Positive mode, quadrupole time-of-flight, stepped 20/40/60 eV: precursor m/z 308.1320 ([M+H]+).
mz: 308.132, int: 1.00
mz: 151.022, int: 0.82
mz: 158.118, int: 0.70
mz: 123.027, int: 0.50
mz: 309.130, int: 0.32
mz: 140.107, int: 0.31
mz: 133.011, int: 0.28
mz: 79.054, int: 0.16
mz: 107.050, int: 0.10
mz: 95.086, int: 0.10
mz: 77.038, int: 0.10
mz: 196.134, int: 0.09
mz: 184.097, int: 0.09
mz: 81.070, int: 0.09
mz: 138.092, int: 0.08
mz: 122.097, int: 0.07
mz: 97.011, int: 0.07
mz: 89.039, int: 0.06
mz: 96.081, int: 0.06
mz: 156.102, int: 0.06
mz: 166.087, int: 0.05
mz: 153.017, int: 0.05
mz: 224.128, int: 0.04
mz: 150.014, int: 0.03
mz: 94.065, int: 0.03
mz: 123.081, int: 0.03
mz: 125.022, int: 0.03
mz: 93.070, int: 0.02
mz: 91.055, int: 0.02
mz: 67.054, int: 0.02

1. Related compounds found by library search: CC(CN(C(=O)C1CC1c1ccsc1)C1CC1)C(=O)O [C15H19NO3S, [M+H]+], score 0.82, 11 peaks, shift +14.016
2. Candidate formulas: C16H19ClFN3 (-1.4 ppm), C16H21NO3S (+1.7 ppm), C13H22FNO4S (-2.1 ppm), C9H15F6N5 (+5.1 ppm); 31 CHNOPSFCl formulas within 10 ppm
3. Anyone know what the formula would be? C16H21NO3S
4. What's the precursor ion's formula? C16H22NO3S+
5. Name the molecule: rac-3-{1-[(1R,2R)-2-(thiophen-3-yl)cyclopropanecarbonyl]piperidin-4-yl}propanoic acid
6. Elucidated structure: C1CN(C(=O)C2CC2c2ccsc2)CCC1CCC(=O)O
